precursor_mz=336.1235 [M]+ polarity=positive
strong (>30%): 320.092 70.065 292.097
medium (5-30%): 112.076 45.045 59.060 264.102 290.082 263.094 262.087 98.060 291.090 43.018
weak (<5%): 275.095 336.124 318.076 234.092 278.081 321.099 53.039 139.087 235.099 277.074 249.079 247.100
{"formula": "C20H18NO4+", "fragments": "320.092 C19H14NO4+; 292.097 C18H14NO3+; 290.082 C18H12NO3+; 264.102 C17H14NO2+; 263.094 C17H13NO2+", "class": "Alkaloids and derivatives > Protoberberine alkaloids and derivatives", "groups": "methoxy; benzene ring; pyridine", "smiles": "COc1cc2c(cc1OC)-c1cc3ccc4c(c3c[n+]1CC2)OCO4", "name": "Epiberberine", "reported_from": "Coptis chinensis, Corydalis yanhusuo and 5 more", "instrument": "Orbitrap ID-X", "collision_energy": "NCE 60"}
